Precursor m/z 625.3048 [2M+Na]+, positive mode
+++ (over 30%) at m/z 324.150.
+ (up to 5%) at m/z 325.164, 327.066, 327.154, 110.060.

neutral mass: 301.1590
formula: C17H20FN3O
smiles: CC(C)(CNC(=O)NCc1cccnc1)c1ccccc1F
name: 1-[2-(2-fluorophenyl)-2-methylpropyl]-3-[(pyridin-3-yl)methyl]urea
instrument: Bruker timsTOF Pro 2
collision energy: stepped 20/40/60 eV
ccs: 237.9
